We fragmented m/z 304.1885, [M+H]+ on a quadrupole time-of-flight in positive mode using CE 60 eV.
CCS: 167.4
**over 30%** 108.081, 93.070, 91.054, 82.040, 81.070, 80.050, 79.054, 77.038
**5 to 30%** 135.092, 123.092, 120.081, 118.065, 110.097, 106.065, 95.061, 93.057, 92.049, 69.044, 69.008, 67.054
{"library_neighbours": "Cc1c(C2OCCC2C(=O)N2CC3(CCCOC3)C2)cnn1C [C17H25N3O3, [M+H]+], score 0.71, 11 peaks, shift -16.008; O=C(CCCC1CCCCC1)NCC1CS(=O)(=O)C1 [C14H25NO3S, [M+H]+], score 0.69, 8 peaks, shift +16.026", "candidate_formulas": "C14H21N7O (+1.5 ppm), C13H26ClN5O (-4.5 ppm), C16H30ClNS (+8.2 ppm), C11H25N7OS (-9.6 ppm); 15 CHNOPSFCl formulas within 10 ppm", "formula": "C14H21N7O", "rdbe": "8", "groups": "pyrrolidine", "smiles": "c1(C23CCCC2CN(c2nnnn2C)C3)nc(C(C)C)no1"}
